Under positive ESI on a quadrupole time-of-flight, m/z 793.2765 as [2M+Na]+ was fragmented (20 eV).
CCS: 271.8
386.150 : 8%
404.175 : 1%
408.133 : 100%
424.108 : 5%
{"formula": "C23H19N3O3"}
